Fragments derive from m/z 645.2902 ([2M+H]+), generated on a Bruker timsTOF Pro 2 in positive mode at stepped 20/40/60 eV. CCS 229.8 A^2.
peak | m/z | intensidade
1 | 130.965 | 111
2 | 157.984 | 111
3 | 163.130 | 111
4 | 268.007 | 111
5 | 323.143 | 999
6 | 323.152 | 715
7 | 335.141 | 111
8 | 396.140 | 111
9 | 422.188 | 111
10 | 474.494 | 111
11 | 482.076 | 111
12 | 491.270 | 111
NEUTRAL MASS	322.1430
FORMULA	C18H18N4O2
